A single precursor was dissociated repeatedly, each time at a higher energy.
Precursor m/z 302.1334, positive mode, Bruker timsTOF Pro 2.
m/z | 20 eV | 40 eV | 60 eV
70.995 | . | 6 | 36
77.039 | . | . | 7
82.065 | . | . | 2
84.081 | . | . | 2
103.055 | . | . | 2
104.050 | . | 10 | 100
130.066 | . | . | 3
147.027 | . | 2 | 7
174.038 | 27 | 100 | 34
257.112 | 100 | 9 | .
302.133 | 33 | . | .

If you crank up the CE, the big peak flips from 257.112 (C15H17N2S+) to 104.050 (C7H6N+).
adduct	[M+H]+
formula	C16H19N3OS
smiles	NC(=O)C1CCCCN1Cc1csc(-c2ccccc2)n1
